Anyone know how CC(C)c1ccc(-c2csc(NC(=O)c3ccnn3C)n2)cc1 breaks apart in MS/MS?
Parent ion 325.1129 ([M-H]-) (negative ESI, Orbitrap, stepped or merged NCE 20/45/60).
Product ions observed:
54.0343 / 11 | 81.0452 / 6 | 149.0461 / 40 | 175.0578 / 10 | 180.0228 / 3 |
216.0717 / 5 | 243.0587 / 3 | 309.0805 / 2 | 325.1126 / 100
